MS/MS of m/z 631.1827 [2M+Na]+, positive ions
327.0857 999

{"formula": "C17H12N4O2", "precursor_ion": "C34H24N8NaO4+", "fragments": "327.0857 C17H12N4NaO2+", "instrument": "Bruker timsTOF Pro 2", "collision_energy": "20 eV", "ccs": "237.2"}
